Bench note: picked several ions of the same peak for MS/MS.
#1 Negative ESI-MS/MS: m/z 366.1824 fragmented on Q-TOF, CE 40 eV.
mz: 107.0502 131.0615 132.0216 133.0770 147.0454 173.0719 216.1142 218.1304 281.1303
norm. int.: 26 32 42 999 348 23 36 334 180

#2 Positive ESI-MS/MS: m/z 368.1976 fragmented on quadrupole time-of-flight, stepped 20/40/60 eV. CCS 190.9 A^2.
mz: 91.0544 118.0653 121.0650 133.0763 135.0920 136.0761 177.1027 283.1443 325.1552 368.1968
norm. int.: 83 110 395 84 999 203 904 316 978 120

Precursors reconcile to 367.1897 from 366.1824 as [M-H]-, 367.1903 from 368.1976 as [M+H]+.
Give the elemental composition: C21H25N3O3. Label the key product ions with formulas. from the [M-H]- precursor, 281.1303 C17H17N2O2-, 218.1304 C12H16N3O-, 216.1142 C12H14N3O-, 147.0454 C9H7O2-, 133.0770 C8H9N2-. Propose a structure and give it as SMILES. COc1cccc(CC(=O)N2CCc3ccc(NC(=O)CC(C)N)cc32)c1. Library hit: 3-amino-N-{1-[2-(3-methoxyphenyl)acetyl]-2,3-dihydro-1H-indol-6-yl}butanamide.
